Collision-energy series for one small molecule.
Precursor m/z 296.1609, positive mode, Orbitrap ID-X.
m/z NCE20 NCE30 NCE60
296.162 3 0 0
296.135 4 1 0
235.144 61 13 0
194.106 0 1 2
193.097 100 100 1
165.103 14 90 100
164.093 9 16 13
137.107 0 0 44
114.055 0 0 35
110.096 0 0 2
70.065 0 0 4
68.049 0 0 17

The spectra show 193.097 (C10H13N2O2+) as the strongest signal at low energy, with 165.103 (C9H13N2O+) taking its place at high energy.
1. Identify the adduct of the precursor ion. [M+H]+
2. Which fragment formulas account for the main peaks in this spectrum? 235.144 C13H19N2O2+, 193.097 C10H13N2O2+, 165.103 C9H13N2O+, 137.107 C8H13N2+, 114.055 C5H8NO2+, 68.049 C4H6N+
3. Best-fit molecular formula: C14H21N3O4
4. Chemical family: Organic acids and derivatives > Carboxylic acids and derivatives > Amino acids, peptides, and analogues
5. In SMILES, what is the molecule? C12CCCN1C(=O)C1(CC(C)OC(N)=O)CCCN1C2=O
